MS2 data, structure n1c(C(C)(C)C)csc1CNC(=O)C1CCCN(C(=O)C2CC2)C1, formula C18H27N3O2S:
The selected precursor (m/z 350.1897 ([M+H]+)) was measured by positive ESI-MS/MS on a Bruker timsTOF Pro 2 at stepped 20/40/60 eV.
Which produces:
strong (30-100%):
84.081 / 112.076 / 154.069 / 350.191
medium (5-30%):
152.108 / 171.096 / 180.103 / 282.163
weak (0-5%):
69.034 / 99.027 / 113.043 / 264.153
CCS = 182.9
